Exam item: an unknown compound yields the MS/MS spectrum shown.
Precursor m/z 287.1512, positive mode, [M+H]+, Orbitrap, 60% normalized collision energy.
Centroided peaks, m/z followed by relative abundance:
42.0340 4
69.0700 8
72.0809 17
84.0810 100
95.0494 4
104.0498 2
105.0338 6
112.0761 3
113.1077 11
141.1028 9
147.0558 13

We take [M+H]+, so the intact neutral weighs 287.1512 - 1.0073 = 286.1439 Da.
Got 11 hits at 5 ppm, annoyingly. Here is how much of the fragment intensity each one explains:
C12H19FN4O3 -0.7 ppm, 93%
C13H23N2O3P -2.5 ppm, 93%
C14H23ClN2O2 -3.1 ppm, 88%
C15H18N4O2 +3.3 ppm, 100%
C15H18N4O2 was retained as the molecular formula: +3.3 ppm, RDBE 9, best fragment agreement.
Proposed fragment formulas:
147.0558 C8H7N2O+, loss of C7H12N2O
141.1028 C7H13N2O+, loss of C8H6N2O
113.1077 C6H13N2+, loss of C9H6N2O2
95.0494 C6H7O+, loss of C9H12N4O
84.0810 C5H10N+, loss of C10H9N3O2
72.0809 C4H10N+, loss of C11H9N3O2; valine immonium
69.0700 C5H9+, loss of C10H10N4O2
Proposed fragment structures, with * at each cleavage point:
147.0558 *c1nnc(-c2ccccc2)o1
141.1028 *CNC1C(=O)NCC1(C)C
72.0809 *NCC(*)(C)C
The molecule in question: 4,4-dimethyl-3-{[(5-phenyl-1,3,4-oxadiazol-2-yl)methyl]amino}pyrrolidin-2-one (C15H18N4O2), SMILES N(Cc1nnc(-c2ccccc2)o1)C1C(=O)NCC1(C)C.
